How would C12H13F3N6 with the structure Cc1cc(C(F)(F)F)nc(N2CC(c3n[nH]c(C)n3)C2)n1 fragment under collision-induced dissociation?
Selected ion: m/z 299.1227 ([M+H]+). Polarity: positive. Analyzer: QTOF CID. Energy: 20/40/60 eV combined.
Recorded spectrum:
299.124 100 C12H14F3N6+
216.075 9 C9H9F3N3+
202.059 3 C8H7F3N3+
190.060 98 C7H7F3N3+
178.060 3 C6H7F3N3+
170.053 16 C7H6F2N3+
161.033 10 C6H4F3N2+
143.042 19 C6H5F2N2+
141.027 5 C6H3F2N2+
128.031 5 C6H4F2N+
123.036 5 C6H4FN2+
122.072 24 C6H8N3+
120.056 3 C6H6N3+
116.032 9
110.072 68 C5H8N3+
103.029 3 C6H3N2+
81.046 4 C4H5N2+
